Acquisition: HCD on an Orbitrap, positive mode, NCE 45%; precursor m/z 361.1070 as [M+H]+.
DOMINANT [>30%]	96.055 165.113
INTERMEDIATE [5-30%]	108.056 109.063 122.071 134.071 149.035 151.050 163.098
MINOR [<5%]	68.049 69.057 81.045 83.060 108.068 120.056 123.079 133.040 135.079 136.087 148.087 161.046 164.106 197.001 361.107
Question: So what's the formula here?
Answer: C15H16N6O3S
Question: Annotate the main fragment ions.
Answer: 165.113 C8H13N4+; 163.098 C8H11N4+; 134.071 C7H8N3+; 122.071 C6H8N3+; 109.063 C5H7N3+; 108.056 C5H6N3+; 96.055 C4H6N3+; 68.049 C4H6N+
Question: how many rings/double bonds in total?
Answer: 11
Question: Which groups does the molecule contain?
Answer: sulfonamide, benzene ring, piperazine, imidazole
Question: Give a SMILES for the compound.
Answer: O=c1[nH]c2ccc(S(=O)(=O)N3CCN(c4cccnn4)CC3)cc2[nH]1
